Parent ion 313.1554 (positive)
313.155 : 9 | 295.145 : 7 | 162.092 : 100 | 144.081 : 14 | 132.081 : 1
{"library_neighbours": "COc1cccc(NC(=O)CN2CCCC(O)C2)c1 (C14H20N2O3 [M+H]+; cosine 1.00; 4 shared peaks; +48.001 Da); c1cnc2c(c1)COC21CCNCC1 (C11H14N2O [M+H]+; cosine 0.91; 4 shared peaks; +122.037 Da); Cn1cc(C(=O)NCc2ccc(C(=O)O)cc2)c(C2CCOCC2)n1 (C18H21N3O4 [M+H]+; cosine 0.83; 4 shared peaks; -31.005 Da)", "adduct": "[M+H]+", "candidate_formulas": "C15H21FN2O4 (-1.3 ppm), C18H20N2O3 (+2.3 ppm), C16H25O4P (-3.0 ppm), C8H18F2N8O3 (+3.6 ppm), C13H21ClN6O (+5.1 ppm); 36 CHNOPSFCl formulas within 10 ppm", "formula": "C18H20N2O3", "fragments": "295.145 C18H19N2O2+, 162.092 C10H12NO+, 144.081 C10H10N+", "neutral_losses": "H2O (water) to 295.145", "rdbe": "10", "groups": "amide; alcohol; methoxy; aniline nitrogen; benzene ring", "smiles": "COc1cccc(NC(=O)CN2CC(O)Cc3ccccc32)c1", "instrument": "Bruker timsTOF Pro 2", "collision_energy": "20 eV", "ccs": "175.5"}
